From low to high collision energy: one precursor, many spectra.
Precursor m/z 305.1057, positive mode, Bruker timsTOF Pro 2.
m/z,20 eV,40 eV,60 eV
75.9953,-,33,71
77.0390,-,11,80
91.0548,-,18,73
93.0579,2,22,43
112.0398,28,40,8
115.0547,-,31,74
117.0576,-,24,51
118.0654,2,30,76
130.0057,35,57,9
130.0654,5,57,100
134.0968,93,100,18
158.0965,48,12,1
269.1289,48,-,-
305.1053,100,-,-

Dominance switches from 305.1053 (C16H18ClN2O2+) to 130.0654 (C9H8N+) across the collision energy range.
{"adduct": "[M+H]+", "fragments": "269.1289 C16H17N2O2+, 158.0965 C11H12N+, 134.0968 C9H12N+, 130.0654 C9H8N+, 130.0057 C5H5ClNO+, 118.0654 C8H8N+, 117.0576 C8H7N+, 115.0547 C9H7+", "formula": "C16H17ClN2O2", "smiles": "C=CCN(C(=O)CCc1c(C)noc1Cl)c1ccccc1"}
